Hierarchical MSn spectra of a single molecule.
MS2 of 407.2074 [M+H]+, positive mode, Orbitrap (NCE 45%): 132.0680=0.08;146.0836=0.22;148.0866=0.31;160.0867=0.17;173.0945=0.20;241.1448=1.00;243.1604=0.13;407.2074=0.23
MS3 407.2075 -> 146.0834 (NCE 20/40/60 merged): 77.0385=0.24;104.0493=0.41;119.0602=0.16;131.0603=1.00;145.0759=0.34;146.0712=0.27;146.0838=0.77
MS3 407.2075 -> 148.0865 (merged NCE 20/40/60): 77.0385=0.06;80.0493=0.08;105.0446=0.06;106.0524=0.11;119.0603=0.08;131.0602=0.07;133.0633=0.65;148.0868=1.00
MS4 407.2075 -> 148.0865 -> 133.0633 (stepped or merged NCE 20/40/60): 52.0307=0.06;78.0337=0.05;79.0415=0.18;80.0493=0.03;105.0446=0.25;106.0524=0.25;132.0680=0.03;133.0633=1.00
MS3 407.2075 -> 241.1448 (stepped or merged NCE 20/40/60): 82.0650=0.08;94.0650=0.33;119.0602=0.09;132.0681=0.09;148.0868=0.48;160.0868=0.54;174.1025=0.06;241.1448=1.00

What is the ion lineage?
C23H27N4O3+ -(C15H17NO3)-> C8H10N3+ -(CH3)-> C7H7N3+
C23H27N4O3+ -(C9H10O3)-> C14H17N4+
{"formula": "C23H26N4O3", "smiles": "COc1ccccc1OCC(=O)N1CC2CN(c3nc4ccccc4n3C)CC2C1"}
